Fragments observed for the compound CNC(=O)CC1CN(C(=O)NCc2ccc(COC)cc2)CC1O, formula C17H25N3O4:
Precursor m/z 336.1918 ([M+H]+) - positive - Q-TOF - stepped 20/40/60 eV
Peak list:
Tall:
135.081 [C9H11O+], 159.113 [C7H15N2O2+], 185.093 [C8H13N2O3+]
Medium:
82.066 [C5H8N+], 91.055 [C7H7+], 98.061 [C5H8NO+], 103.055 [C8H7+], 105.071 [C8H9+], 110.061 [C6H8NO+], 119.050 [C8H7O+], 128.071 [C6H10NO2+], 141.103 [C7H13N2O+], 261.161 [C15H21N2O2+], 293.186, 336.192 [C17H26N3O4+]
Short:
124.077 [C7H10NO+], 304.166 [C16H22N3O3+]
